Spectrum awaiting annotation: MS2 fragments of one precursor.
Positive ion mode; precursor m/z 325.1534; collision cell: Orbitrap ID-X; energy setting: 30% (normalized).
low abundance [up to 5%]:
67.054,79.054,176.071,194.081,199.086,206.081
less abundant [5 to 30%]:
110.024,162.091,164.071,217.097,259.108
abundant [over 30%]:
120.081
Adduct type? [M+H]+. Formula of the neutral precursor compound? C19H20N2O3. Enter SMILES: CC(=O)N(CN1C(=O)C2C3C=CC(C3)C2C1=O)c1ccc(C)cc1.
